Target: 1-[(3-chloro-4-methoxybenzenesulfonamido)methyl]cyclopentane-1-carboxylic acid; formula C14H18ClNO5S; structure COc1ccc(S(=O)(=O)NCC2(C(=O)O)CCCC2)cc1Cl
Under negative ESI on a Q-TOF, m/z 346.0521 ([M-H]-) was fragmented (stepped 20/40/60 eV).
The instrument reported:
346.0518(32);
219.9838(100);
204.9609(23);
140.9988(21)
CCS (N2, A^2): 178.8
